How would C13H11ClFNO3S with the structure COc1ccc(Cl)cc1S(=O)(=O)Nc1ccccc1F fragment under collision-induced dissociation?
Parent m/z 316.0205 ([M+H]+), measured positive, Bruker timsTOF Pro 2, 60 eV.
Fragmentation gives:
(125.987 11%)
(111.048 100%)
(111.000 34%)
(110.040 7%)
(98.041 7%)
(91.042 9%)
(90.035 12%)
(84.037 10%)
(83.029 11%)
(77.039 10%)
(75.023 20%)
Ion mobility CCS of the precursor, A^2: 163.7
